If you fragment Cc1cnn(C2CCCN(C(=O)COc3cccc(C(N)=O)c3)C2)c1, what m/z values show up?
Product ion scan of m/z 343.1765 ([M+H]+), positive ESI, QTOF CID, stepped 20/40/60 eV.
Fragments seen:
343.177 100 C18H23N4O3+
244.098 75 C14H14NO3+
326.151 56 C18H20N3O3+
96.081 34 C6H10N+
216.103 17 C13H14NO2+
188.108 15 C12H14NO+
84.082 15 C5H10N+
79.055 15 C6H7+
206.130 11 C11H16N3O+
77.039 10 C6H5+
82.066 10 C5H8N+
261.125 8 C14H17N2O3+
122.061 7 C7H8NO+
161.025 6 C9H5O3+
150.056 6 C8H8NO2+
107.050 6 C7H7O+
